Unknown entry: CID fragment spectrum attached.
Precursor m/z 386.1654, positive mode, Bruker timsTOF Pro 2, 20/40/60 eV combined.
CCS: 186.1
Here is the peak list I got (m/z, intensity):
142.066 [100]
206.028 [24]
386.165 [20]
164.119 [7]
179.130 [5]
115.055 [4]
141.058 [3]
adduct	[M+H]+
neutral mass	385.1572
precursor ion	C19H24N5O2S+
fragments	206.028 C10H8NO2S+, 179.130 C9H15N4+, 164.119 C9H14N3+, 142.066 C10H8N+, 141.058 C10H7N+
formula	C19H23N5O2S
rdbe	11
groups	sulfonamide, benzene ring, pyridine
smiles	CC(C)c1nc2n(n1)CCCC2NS(=O)(=O)Cc1cccc2cccnc12
